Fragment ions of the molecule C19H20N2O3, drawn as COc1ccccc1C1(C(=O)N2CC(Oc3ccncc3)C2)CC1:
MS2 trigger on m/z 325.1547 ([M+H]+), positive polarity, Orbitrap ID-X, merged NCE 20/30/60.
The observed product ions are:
-----
1) 147.0803 : 100%
2) 91.0544 : 94%
3) 175.0752 : 76%
4) 230.1178 : 19%
5) 119.0858 : 16%
6) 325.1547 : 9%
7) 110.0599 : 6%
8) 107.0495 : 6%
9) 132.0575 : 5%
10) 117.0703 : 4%
11) 129.0702 : 3%
12) 270.1131 : 3%
13) 115.0546 : 2%
-----
